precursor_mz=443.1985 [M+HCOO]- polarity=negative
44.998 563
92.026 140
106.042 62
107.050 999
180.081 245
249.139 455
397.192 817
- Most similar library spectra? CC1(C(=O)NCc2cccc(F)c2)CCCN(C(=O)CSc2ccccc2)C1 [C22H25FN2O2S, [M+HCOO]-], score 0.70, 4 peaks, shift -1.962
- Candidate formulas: C23H27FN2O3 (-0.7 ppm), C16H27FN8OS (-2.4 ppm), C16H24F2N8O2 (+3.2 ppm), C13H28ClF5N6 (+4.7 ppm), C20H34ClF3S (-4.7 ppm); 42 CHNOPSFCl formulas within 5 ppm
- Proposed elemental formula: C23H27FN2O3
- Assign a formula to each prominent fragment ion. 397.192 C23H26FN2O3-; 107.050 C7H7O-; 106.042 C7H6O-; 92.026 C6H4O-
- Loss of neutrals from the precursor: CH2O2 (formic acid from the adduct) to 397.192
- SMILES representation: Cc1cccc(OCC(=O)N2CCCC(C)(C(=O)NCc3cccc(F)c3)C2)c1
- Identity: N-[(3-FLUOROPHENYL)METHYL]-3-METHYL-1-[2-(3-METHYLPHENOXY)ACETYL]PIPERIDINE-3-CARBOXAMIDE
- MS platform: Orbitrap ID-X, MSn scans merged into one pseudo-MS2
- Energy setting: stepped or merged NCE 15/20/40/60
